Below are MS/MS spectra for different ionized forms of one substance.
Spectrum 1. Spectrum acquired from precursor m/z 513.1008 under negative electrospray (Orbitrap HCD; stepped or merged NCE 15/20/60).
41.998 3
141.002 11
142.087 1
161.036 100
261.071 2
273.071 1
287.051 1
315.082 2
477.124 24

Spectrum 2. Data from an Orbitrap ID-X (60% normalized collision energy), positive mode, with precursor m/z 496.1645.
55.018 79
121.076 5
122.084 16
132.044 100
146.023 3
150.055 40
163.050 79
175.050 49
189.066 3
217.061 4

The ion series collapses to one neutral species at 478.1314 from 513.1008 as [M+Cl]-, 478.1307 from 496.1645 as [M+NH4]+.
Which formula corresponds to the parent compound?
C24H22N4O5S
What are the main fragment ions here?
from the [M+Cl]- precursor, 477.124 C24H21N4O5S-; 161.036 C8H5N2O2-; 141.002 C6H5O2S-
Connectivity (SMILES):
C(Cn1c(=O)[nH]c(=O)c2ccccc21)C(=O)Nc1ccc(C)c(NS(=O)(=O)c2ccccc2)c1
